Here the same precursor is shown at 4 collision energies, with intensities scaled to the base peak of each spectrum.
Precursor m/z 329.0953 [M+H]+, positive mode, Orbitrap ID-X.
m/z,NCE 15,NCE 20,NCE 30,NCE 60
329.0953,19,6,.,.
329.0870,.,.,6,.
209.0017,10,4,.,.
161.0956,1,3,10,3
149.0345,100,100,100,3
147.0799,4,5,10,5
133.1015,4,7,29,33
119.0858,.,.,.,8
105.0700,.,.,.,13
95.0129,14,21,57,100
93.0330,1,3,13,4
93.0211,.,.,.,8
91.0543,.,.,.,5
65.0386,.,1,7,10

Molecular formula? C17H16N2O3S. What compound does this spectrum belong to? 2-(5-(2-furyl)(1,3,4-oxadiazol-2-ylthio))-1-(2,4,6-trimethylphenyl)ethan-1-one. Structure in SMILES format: Cc1cc(C)c(C(=O)CSc2nnc(-c3ccco3)o2)c(C)c1.
